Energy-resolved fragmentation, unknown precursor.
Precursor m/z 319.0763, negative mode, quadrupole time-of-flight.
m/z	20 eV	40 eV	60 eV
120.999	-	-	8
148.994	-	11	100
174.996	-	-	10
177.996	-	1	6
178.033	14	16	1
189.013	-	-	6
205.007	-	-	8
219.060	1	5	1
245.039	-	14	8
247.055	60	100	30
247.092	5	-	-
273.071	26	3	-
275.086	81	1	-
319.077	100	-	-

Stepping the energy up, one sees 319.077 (C15H15N2O4S-) lose its lead to 148.994 (C7H3NOS-).
Adduct: [M-H]-
Fragments: 275.086 C14H15N2O2S-, 273.071 C14H13N2O2S-, 247.055 C12H11N2O2S-, 245.039 C12H9N2O2S-, 178.033 C9H8NOS-, 174.996 C8H3N2OS-, 148.994 C7H3NOS-
Formula: C15H16N2O4S
Smiles: O=C1CCSc2ccc(C(=O)N3CCCC3C(=O)O)cc2N1
Name: (2R)-1-(4-oxo-2,3,4,5-tetrahydro-1,5-benzothiazepine-7-carbonyl)pyrrolidine-2-carboxylic acid
